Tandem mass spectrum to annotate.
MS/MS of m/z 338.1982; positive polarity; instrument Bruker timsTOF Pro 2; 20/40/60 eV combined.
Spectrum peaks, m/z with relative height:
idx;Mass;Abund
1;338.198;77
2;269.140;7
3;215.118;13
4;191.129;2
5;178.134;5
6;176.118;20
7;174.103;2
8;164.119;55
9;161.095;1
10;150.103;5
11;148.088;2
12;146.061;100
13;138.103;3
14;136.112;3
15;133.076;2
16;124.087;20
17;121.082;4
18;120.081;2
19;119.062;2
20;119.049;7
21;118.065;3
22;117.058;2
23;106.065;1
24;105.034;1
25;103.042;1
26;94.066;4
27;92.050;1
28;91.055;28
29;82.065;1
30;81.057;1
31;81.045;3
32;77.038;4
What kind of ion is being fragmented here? [M+H]+
Precursor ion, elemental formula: C19H24N5O+
Q: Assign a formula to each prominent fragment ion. 269.140 C15H17N4O+, 215.118 C13H15N2O+, 176.118 C10H14N3+, 164.119 C9H14N3+, 146.061 C9H8NO+, 124.087 C6H10N3+, 119.049 C8H7O+, 91.055 C7H7+
Calculated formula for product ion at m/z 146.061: C9H8NO+
So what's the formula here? C19H23N5O
What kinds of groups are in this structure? methoxy; tertiary amine; aniline nitrogen; nitrile; benzene ring; pyrrolidine
Tentative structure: c1(N(C)C)ccc(C2CCCN2Cc2ccc(OC)c(C#N)c2)nn1
